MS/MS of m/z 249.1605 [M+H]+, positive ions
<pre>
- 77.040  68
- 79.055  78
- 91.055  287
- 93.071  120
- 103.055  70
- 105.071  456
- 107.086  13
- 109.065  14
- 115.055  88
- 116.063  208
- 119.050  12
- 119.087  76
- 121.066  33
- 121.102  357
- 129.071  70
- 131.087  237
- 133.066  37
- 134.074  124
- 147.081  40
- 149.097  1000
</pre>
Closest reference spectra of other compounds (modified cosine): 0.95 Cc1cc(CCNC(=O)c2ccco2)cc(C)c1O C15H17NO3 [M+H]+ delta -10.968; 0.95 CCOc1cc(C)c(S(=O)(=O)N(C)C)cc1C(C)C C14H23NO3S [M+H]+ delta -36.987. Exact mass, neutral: 248.1525. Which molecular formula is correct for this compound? C14H20N2O2. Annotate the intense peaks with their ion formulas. 149.097 C10H13O+; 134.074 C9H10O+; 131.087 C10H11+; 121.102 C9H13+; 116.063 C9H8+; 105.071 C8H9+; 93.071 C7H9+; 91.055 C7H7+. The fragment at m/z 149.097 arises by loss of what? C4H8N2O. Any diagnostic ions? 91.055 = benzyl/tropylium. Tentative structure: Oc1c(C)cc(CCNC(=O)NCC=C)cc1C. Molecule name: 1-[2-(4-hydroxy-3,5-dimethylphenyl)ethyl]-3-(prop-2-en-1-yl)urea. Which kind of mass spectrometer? Bruker timsTOF Pro 2. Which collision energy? 40 eV. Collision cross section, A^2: 156.6.
